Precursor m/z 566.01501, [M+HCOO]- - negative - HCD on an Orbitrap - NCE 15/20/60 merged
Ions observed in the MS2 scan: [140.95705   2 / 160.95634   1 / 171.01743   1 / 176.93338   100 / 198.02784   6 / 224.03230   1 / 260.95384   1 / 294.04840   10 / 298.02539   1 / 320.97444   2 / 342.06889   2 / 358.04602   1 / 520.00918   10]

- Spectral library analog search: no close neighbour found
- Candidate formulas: C19H22Cl2N3O4PS2 (+0.3 ppm), C13H9F6N7O7S (-3.9 ppm), C13H15ClF6N3O8P (-4.1 ppm), C20H16Cl2F3N3O4S (-4.3 ppm); 278 CHNOPSFCl formulas within 5 ppm
- Formula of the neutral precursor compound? C20H16Cl2F3N3O4S
- Annotate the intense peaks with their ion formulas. 176.93338 C6H3Cl2S-
- Annotation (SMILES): OCC1OC(Sc2ccc(Cl)c(Cl)c2)C(O)C(n2cc(-c3cc(F)c(F)c(F)c3)nn2)C1O
